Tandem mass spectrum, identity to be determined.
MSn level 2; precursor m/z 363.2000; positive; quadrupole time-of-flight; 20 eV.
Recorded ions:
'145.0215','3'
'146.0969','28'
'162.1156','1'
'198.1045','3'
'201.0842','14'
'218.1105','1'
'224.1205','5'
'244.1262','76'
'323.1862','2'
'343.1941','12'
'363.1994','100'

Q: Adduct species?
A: [M+H]+
Q: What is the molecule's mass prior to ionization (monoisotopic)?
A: 362.1918
Q: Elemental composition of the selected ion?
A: C19H25F2N4O+
Q: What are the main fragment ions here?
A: 244.1262 C11H16F2N3O+; 201.0842 C9H11F2N2O+; 146.0969 C10H12N+
Q: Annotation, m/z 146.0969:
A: C10H12N+
Q: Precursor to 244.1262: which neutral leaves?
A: C8H9N
Q: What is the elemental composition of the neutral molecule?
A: C19H24F2N4O
Q: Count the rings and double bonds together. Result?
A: 9
Q: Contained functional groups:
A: amide; aniline nitrogen; benzene ring; pyrazole
Q: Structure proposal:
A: CC(C)Cn1ncc(C(=O)N2CCN(C)c3ccccc3C2)c1C(F)F
